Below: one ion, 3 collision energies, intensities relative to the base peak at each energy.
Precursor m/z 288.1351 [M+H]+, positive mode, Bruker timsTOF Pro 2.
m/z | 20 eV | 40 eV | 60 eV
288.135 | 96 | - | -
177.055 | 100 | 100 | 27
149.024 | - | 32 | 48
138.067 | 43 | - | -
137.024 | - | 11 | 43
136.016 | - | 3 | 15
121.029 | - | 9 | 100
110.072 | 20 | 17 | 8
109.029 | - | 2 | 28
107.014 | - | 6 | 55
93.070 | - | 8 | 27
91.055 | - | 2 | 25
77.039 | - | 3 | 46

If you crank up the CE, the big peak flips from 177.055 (C10H9O3+) to 121.029 (C7H5O2+).
FRAGMENTS: 177.055 C10H9O3+, 149.024 C8H5O3+, 138.067 C6H8N3O+, 137.024 C7H5O3+, 121.029 C7H5O2+, 110.072 C5H8N3+, 109.029 C6H5O2+, 107.014 C6H3O2+
FORMULA: C15H17N3O3
SMILES: CN(C(=O)c1ccc2c(c1)OCCCO2)c1cnn(C)c1
